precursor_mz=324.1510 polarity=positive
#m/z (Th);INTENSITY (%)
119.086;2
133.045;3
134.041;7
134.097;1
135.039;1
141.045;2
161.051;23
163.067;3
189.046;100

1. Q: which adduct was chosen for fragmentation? [M+H]+
2. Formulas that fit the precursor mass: C19H18FN3O (+1.0 ppm), C12H26N3O3PS (+1.5 ppm), C22H17N3 (+4.6 ppm), C12H23FN3O4P (+8.4 ppm), C16H22FN3OS (-9.4 ppm); 36 CHNOPSFCl formulas within 10 ppm
3. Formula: C19H18FN3O
4. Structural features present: amide; benzene ring; pyrazole; aryl fluoride
5. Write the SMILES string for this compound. CCc1cccc(C)c1NC(=O)c1ccc(-n2cccn2)c(F)c1
6. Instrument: Bruker timsTOF Pro 2
7. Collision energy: 40 eV
8. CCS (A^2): 257.8
